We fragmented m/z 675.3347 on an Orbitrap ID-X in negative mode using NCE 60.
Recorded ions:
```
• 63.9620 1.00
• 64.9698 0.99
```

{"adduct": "[M+HCOO]-", "formula": "C32H47FN6O4S", "smiles": "CCN(C(=O)c1cc(F)ccc1Oc1cncnc1N1CC2(CCN(CC3CCC(NS(=O)(=O)CC)CC3)CC2)C1)C(C)C"}
